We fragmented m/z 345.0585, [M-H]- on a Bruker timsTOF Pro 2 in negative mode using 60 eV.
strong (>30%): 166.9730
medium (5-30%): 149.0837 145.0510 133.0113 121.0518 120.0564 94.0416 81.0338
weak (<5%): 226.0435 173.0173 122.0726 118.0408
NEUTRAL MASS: 346.0655
PRECURSOR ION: C16H14ClN4OS-
FRAGMENTS: 166.9730 C8H4ClS-, 149.0837 C7H9N4-, 145.0510 C7H5N4-, 133.0113 C8H5S-, 121.0518 C5H5N4-, 120.0564 C6H6N3-, 94.0416 C4H4N3-, 81.0338 C5H5O-
FORMULA: C16H15ClN4OS
RDBE: 11
GROUPS: amide, benzene ring, piperidine, thiophene, aryl chloride
SMILES: c1(Cl)c(C(=O)N2CCCC(c3nnc[nH]3)C2)sc2ccccc12
